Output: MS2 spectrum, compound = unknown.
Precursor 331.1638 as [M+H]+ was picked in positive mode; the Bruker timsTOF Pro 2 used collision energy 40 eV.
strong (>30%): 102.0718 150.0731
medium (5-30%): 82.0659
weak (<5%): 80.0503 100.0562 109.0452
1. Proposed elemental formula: C16H21F3N2O2
2. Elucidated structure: CCN(Cc1cccc(F)c1)C(=O)CN1CCC(OC(F)F)C1
